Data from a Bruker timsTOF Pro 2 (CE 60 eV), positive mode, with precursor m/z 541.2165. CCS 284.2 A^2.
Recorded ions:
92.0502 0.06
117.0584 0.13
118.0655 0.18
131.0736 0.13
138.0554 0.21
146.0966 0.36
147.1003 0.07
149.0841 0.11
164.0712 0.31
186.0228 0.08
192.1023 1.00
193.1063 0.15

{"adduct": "[2M+H]+", "neutral_mass": "270.1038", "fragments": "146.0966 C10H12N+, 131.0736 C9H9N+, 118.0655 C8H8N+", "formula": "C12H18N2O3S", "smiles": "CNS(=O)(=O)c1ccc(NC2CCC2)cc1OC", "name": "4-(cyclobutylamino)-2-methoxy-N-methylbenzene-1-sulfonamide"}
